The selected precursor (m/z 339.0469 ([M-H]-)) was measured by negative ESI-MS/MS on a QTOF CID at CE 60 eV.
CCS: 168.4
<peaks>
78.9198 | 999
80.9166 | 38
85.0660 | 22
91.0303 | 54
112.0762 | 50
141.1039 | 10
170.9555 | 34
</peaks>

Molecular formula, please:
C13H17BrN4O2
For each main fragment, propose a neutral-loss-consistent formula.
170.9555 C5H4BrN2-; 112.0762 C6H10NO-; 91.0303 C5H3N2-; 78.9198 Br-
Functional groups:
lactam; urea; pyridine; piperazine; aryl bromide
Compound:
N-(3-bromopyridin-4-yl)-3-oxo-2-(propan-2-yl)piperazine-1-carboxamide
Molecular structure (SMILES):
CC(C)C1C(=O)NCCN1C(=O)Nc1ccncc1Br
